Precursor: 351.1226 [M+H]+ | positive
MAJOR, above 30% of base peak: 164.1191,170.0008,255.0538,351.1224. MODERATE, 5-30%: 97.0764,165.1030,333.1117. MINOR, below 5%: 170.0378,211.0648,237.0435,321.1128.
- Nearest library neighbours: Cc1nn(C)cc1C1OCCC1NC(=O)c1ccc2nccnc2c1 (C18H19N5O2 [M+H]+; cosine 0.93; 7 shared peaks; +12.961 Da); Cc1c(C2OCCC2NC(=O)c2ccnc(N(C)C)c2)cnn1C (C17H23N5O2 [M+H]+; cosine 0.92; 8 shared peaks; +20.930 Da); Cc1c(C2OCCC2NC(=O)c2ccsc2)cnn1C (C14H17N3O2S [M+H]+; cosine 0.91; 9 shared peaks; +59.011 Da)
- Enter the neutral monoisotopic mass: 350.1146
- MolecularFormula: C16H19ClN4O3
- MS2 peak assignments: 333.1117 C16H18ClN4O2+; 255.0538 C11H12ClN2O3+; 170.0008 C7H5ClNO2+; 164.1191 C9H14N3+; 97.0764 C5H9N2+
- In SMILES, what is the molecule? COc1ncc(C(=O)NC2CCOC2c2cnn(C)c2C)cc1Cl
- MS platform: Bruker timsTOF Pro 2
- Energy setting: 20 eV
- Collision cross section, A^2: 188.8
